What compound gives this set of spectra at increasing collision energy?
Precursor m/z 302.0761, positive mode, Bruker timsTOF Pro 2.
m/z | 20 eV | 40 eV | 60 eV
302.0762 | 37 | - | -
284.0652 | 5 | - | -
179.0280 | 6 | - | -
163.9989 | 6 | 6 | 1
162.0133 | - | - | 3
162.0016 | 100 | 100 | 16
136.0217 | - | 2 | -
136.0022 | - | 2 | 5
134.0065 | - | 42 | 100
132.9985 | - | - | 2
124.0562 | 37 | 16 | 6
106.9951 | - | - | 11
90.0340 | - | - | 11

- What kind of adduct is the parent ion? [M+H]+
- Assigned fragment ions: 162.0016 C8H4NOS+; 124.0562 C7H7FN+; 90.0340 C6H4N+
- Provide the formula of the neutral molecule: C15H12FN3OS
- 2D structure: CC(NC(=O)c1ccc2ncsc2c1)c1ncccc1F
